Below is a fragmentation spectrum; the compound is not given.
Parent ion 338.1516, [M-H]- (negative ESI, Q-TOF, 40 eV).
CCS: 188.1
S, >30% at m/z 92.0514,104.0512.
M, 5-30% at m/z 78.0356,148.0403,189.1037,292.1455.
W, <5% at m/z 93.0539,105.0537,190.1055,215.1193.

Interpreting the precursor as [M-H]- gives M = 338.1516 + 1.0073, i.e. 339.1589 Da.
Considering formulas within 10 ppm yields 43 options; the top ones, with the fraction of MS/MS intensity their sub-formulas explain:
C16H22FN3O4 -1.6 ppm, 100%
C19H21N3O3 +1.7 ppm, 99%
C13H22N7O2P +4.8 ppm, 100%
C12H18FN9O2 +6.3 ppm, 100%
C16H25N3O3S -8.2 ppm, 97%
Tied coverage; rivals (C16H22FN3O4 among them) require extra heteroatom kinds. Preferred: C19H21N3O3, +1.7 ppm, RDBE 11.
Fragments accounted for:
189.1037 C11H13N2O-, loss of C8H7NO2
148.0403 C8H6NO2-, loss of C11H14N2O
104.0512 C7H6N-, loss of C12H14N2O3
92.0514 C6H6N-, loss of C13H14N2O3
78.0356 C5H4N-, loss of C14H16N2O3
What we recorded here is 3-(pyridin-4-yl)-2-{[3-(pyrrolidin-1-yl)phenyl]formamido}propanoic acid, with formula C19H21N3O3 and SMILES O=C(NC(Cc1ccncc1)C(=O)O)c1cccc(N2CCCC2)c1.
